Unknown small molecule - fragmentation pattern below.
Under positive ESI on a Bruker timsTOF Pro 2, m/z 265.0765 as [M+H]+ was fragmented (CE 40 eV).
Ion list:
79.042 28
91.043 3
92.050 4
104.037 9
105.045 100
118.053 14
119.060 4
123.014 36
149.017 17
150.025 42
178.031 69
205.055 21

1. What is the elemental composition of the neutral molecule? C11H12N4O2S
2. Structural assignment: COC(=O)C(C)Sc1n[nH]c(-c2cccnc2)n1
